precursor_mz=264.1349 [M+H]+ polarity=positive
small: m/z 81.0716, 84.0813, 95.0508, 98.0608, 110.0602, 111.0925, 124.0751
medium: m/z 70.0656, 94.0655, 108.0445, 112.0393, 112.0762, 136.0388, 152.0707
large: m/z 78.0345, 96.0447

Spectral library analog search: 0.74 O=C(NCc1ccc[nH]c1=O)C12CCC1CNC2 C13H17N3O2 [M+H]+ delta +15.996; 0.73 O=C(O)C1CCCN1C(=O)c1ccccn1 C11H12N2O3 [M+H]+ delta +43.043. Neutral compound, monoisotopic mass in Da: 263.1270. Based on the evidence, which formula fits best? C13H17N3O3. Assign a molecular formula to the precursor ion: C13H18N3O3+. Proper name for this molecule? N-(2-methyl-6-oxopiperidin-3-yl)-2-(pyridin-3-yloxy)acetamide. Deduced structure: CC1NC(=O)CCC1NC(=O)COc1cccnc1. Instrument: Bruker timsTOF Pro 2. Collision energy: 40 eV. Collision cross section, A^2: 153.8.
